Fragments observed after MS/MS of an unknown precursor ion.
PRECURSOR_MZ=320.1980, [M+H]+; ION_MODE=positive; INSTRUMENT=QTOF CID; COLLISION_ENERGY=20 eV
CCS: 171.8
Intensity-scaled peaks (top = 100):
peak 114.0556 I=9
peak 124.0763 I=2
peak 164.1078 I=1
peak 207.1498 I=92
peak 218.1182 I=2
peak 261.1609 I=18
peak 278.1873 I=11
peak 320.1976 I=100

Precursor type [M+H]+; M(neutral) = 320.1980 - 1.0073 = 319.1907 Da.
18 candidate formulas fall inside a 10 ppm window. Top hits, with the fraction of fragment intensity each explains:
C17H25N3O3 +3.5 ppm, 100%
C11H26N7O2P +6.8 ppm, 100%
C10H22FN9O2 +8.4 ppm, 100%
Result: C17H25N3O3 (+3.5 ppm, RDBE 7). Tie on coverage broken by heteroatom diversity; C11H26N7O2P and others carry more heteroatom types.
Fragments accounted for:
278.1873 C15H24N3O2+, loss of ketene (C2H2O)
261.1609 C15H21N2O2+, loss of C2H5NO
207.1498 C12H19N2O+, loss of C5H7NO2
114.0556 C5H8NO2+, loss of C12H18N2O
Substructure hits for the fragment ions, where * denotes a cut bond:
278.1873 *NCCC(=O)N1CCN(c2ccccc2OCC)CC1
261.1609 *CCC(=O)N1CCN(c2ccccc2OCC)CC1
207.1498 *N1CCN(c2ccccc2OCC)CC1
114.0556 *C(=O)CCNC(C)=O
So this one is N-{3-[4-(2-ethoxyphenyl)piperazin-1-yl]-3-oxopropyl}acetamide, C17H25N3O3, with SMILES CCOc1ccccc1N1CCN(C(=O)CCNC(C)=O)CC1.
